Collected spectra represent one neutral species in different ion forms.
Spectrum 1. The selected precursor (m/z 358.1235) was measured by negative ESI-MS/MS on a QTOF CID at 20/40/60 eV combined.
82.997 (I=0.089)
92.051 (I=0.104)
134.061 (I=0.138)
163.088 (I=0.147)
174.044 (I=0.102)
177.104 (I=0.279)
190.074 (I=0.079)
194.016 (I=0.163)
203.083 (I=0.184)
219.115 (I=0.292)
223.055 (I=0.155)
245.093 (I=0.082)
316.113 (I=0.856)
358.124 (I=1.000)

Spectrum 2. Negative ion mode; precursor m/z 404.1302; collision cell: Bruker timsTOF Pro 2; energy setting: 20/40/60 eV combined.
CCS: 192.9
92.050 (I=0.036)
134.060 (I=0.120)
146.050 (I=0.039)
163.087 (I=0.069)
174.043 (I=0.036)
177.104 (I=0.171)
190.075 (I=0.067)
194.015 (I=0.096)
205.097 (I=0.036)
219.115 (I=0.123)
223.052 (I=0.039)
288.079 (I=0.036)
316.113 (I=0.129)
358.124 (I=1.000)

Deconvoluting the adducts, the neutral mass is 359.1308 from 358.1235 as [M-H]-, 359.1320 from 404.1302 as [M+HCOO]-.
Formula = C18H21N3O3S
Fragments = from the [M-H]- precursor, 316.113 C16H18N3O2S-; 219.115 C12H15N2O2-; 203.083 C11H11N2O2-; 194.016 C8H6N2O2S-; 177.104 C10H13N2O-
Smiles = CCN(CC(=O)NCc1cccs1)C(=O)c1cccc(NC(C)=O)c1
